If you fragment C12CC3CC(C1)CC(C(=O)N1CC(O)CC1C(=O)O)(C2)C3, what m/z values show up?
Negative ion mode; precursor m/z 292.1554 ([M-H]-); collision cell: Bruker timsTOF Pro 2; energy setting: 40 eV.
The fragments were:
|peak_mz|RelativeIntensity|label|
|-----|-----|-----|
|174.1286|3|C12H16N-|
|177.1292|10|C12H17O-|
|179.1069|27||
|191.1460|7||
|192.1401|57|C12H18NO-|
|220.1347|100|C13H18NO2-|
|230.1525|2||
|248.1700|3||
|292.1544|12|C16H22NO4-|
CCS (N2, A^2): 178.9
